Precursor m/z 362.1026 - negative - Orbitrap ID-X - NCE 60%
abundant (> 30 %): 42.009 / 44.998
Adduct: [M+HCOO]-
Formula: C15H16ClN5O
Precursor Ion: C16H17ClN5O3-
Smiles: CCCn1nnnc1NCc1ccc(-c2ccccc2Cl)o1
